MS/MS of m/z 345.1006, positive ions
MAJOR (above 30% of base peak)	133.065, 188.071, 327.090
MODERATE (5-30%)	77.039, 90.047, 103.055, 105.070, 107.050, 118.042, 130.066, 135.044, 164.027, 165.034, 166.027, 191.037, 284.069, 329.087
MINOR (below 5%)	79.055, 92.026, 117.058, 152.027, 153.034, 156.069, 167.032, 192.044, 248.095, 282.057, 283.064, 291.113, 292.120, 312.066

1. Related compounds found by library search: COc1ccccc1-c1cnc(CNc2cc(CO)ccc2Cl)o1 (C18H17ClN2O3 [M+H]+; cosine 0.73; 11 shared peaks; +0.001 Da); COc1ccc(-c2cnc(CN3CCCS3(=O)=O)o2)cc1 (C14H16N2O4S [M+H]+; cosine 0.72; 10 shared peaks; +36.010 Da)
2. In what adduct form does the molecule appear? [M+H]+
3. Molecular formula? C18H17ClN2O3
4. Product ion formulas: 327.090 C18H16ClN2O2+, 188.071 C11H10NO2+, 130.066 C9H8N+
5. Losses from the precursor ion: H2O (water) to 327.090
6. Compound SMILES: COc1cccc(-c2cnc(CNc3cc(CO)ccc3Cl)o2)c1
7. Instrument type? Bruker timsTOF Pro 2
8. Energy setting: 20/40/60 eV combined
9. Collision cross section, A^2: 184.2
